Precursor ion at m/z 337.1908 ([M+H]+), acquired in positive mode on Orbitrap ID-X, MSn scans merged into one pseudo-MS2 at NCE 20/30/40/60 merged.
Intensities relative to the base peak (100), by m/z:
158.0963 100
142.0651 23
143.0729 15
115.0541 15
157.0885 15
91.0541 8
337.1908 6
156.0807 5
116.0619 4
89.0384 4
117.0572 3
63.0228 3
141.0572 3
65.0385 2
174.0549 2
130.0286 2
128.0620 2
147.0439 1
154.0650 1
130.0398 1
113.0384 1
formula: C21H24N2O2
groups: amide, benzene ring, indole
smiles: CCOc1ccc(CC(=O)NCc2ccc3c(c2)cc(C)n3C)cc1
